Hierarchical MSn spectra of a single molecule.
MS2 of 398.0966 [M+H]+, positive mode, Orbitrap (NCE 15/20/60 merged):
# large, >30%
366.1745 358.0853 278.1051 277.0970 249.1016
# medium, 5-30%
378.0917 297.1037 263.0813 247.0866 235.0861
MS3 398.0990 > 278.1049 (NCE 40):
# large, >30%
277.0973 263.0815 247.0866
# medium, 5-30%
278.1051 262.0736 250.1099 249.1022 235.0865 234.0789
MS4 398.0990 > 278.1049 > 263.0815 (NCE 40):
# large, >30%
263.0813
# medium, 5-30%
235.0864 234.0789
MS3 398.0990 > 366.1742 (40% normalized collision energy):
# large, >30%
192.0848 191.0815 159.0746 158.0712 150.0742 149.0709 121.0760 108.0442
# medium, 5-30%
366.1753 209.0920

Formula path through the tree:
C17H18F2N3O4S+ -(F2H4NO2S)-> C17H14N2O2+ -(CH3)-> C16H11N2O2+
Which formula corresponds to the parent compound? C17H17F2N3O4S. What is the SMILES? COc1ccc(C(F)(F)C(=O)Nc2ccc3c(c2)N(S(N)(=O)=O)CC3)cc1.
